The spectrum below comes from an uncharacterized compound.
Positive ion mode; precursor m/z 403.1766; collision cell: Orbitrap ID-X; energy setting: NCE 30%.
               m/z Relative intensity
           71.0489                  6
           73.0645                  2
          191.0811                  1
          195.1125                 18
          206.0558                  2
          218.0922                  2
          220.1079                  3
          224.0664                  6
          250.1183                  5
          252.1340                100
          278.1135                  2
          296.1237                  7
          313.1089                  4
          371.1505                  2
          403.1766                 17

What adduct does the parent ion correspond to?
[M+H]+
Monoisotopic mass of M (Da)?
402.1703
Calculated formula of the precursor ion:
C20H24FN4O4+
What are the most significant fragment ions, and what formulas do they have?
252.1340 C12H18N3O3+; 250.1183 C12H16N3O3+; 71.0489 C4H7O+
Determine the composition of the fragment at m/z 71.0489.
C4H7O+
Which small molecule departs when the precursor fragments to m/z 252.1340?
C8H6FNO
Which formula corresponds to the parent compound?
C20H23FN4O4
What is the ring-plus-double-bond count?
11
Which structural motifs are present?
amide; methoxy; benzene ring; pyrimidine; aryl fluoride
Inferred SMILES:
COCCCn1c(C(=O)Nc2ccc(C)c(F)c2)cc2c(=O)n(C)c(=O)n(C)c21
